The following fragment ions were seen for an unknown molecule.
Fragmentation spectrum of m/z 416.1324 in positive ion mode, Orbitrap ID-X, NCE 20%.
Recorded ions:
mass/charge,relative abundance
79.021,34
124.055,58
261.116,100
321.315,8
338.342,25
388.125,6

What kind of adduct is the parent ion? [M+H]+. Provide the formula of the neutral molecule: C22H22FNO4S. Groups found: alcohol, aniline nitrogen, sulfonamide, benzene ring, aryl fluoride. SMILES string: Cc1ccc(S(=O)(=O)N(CC(O)COc2ccccc2)c2ccc(F)cc2)cc1.
